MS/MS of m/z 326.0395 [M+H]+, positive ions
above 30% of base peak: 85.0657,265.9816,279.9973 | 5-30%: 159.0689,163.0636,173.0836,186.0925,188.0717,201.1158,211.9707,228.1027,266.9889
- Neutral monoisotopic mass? 325.0314
- Predicted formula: C14H16BrNO3
- What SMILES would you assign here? CC1(C(=O)N2CCOc3cc(Br)ccc32)CCCO1
- MS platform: Bruker timsTOF Pro 2
- CE: 40 eV
- Collision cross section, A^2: 162.6
